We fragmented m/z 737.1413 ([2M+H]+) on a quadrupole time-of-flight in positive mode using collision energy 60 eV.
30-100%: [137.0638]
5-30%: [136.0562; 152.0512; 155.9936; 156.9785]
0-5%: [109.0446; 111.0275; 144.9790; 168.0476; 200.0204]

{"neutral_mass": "368.0665", "formula": "C16H17FN2O3S2", "smiles": "c1c(F)ccc2c1CCN2S(=O)(=O)c1ccc(CCNC(C)=O)s1"}
